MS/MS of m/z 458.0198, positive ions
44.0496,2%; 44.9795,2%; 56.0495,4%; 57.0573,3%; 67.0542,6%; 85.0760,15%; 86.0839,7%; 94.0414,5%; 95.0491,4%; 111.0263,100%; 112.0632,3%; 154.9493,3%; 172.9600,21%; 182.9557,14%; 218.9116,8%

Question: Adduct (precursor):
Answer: [M+H]+
Question: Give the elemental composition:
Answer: C17H20BrN3O3S2
Question: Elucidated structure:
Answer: CC(NC(=O)N1CCN(S(=O)(=O)c2cccc(Br)c2)CC1)c1cccs1
Question: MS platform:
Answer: Orbitrap ID-X
Question: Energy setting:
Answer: NCE 60%
